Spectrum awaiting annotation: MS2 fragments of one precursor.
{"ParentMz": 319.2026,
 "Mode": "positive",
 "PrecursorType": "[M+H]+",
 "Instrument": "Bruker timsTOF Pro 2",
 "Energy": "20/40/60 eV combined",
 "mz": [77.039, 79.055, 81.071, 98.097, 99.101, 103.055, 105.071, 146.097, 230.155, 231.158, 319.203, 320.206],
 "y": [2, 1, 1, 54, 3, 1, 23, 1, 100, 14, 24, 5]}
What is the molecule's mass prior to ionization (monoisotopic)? 318.1943. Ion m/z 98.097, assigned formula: C6H12N+. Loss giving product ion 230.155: C3H7NO2. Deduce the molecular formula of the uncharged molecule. C18H26N2O3. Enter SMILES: Cc1ccc(CC(=O)N2CCCC(N(C)CC(=O)O)CC2)cc1.
